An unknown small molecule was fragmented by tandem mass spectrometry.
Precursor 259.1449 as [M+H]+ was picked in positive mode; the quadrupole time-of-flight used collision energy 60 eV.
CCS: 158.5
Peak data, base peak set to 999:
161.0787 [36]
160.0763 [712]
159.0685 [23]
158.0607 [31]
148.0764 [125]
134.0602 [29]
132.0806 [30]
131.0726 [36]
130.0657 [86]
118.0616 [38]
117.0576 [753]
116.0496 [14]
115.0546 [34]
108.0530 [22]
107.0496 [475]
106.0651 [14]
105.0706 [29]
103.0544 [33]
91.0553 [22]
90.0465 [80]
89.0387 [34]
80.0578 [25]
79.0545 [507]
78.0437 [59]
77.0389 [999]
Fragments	160.0763 C10H10NO+; 117.0576 C8H7N+; 77.0389 C6H5+
Diagnostic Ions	77.0389 = phenyl
Formula	C15H18N2O2
Groups	amide, benzene ring
Smiles	C(CC=C)C(=O)NCCc1nc2c(C)cccc2o1
